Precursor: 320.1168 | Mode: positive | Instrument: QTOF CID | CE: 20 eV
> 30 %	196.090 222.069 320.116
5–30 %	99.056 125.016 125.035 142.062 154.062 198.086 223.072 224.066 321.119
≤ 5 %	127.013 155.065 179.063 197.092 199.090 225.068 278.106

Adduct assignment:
[M+H]+
Which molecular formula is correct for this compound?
C16H18ClN3O2
Top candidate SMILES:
N1(C(=O)Nc2cc(C)on2)CCCC1Cc1ccccc1Cl
